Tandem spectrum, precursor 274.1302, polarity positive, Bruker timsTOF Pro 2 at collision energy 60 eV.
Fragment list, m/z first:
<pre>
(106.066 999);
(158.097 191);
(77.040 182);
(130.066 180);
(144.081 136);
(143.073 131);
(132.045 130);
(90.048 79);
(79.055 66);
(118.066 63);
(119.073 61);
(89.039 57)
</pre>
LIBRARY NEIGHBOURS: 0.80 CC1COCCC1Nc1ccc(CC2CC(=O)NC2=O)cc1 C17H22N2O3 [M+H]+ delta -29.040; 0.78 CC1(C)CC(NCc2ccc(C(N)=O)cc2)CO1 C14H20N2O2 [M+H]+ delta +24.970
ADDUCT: [M+H]+
FORMULA: C13H15N5O2
FRAGMENTS: 158.097 C11H12N+, 144.081 C10H10N+, 130.066 C9H8N+, 106.066 C7H8N+, 77.040 C6H5+
DIAGNOSTIC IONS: 77.040 = phenyl
SMILES: [nH]1nnnc1Cc1ccc(NC(=O)C2(O)CCC2)cc1
